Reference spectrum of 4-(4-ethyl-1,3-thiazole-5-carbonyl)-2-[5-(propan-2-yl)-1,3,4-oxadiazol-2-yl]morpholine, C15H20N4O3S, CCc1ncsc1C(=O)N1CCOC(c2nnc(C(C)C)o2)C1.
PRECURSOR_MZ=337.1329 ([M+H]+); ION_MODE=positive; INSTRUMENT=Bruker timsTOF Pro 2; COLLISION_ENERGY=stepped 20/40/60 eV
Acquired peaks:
# HIGH
140.0171
# MID
85.0106	112.0219	142.0136	196.1089	337.1333
# LOW
183.0591	225.0698
